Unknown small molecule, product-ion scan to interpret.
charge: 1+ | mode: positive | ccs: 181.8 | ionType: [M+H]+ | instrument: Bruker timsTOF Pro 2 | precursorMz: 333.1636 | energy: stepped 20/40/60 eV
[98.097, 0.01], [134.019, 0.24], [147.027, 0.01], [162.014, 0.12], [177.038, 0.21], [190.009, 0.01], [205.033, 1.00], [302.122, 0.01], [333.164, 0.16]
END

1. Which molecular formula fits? C18H24N2O2S
2. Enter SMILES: CNCC1CCN(C(=O)c2sc3ccc(OC)cc3c2C)CC1
3. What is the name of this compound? {[1-(5-methoxy-3-methyl-1-benzothiophene-2-carbonyl)piperidin-4-yl]methyl}(methyl)amine
